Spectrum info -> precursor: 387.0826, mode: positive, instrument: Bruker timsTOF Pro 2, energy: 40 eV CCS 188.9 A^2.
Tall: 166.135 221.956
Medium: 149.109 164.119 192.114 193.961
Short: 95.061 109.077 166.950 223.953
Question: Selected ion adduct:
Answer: [M+H]+
Question: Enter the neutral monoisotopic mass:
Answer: 386.0742
Question: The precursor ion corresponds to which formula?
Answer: C18H20BrN4O+
Question: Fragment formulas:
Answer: 221.956 C9H5BrNO+; 192.114 C10H14N3O+; 166.135 C9H16N3+; 164.119 C9H14N3+; 149.109 C9H13N2+
Question: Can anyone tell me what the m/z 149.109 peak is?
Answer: C9H13N2+
Question: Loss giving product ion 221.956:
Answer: C9H15N3
Question: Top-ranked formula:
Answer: C18H19BrN4O
Question: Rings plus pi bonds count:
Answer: 11
Question: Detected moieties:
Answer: amide; benzene ring; indole; piperidine; pyrazole; aryl bromide
Question: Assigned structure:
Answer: Cc1cc(C2CCN(C(=O)c3cc4ccc(Br)cc4[nH]3)CC2)[nH]n1
